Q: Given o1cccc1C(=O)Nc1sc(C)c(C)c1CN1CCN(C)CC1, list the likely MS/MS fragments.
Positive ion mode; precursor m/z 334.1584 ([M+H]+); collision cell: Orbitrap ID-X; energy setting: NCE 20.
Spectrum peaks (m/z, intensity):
```
101.1069 [1.000]
166.0319 [0.447]
206.0634 [0.049]
234.0584 [0.852]
334.1590 [0.035]
```
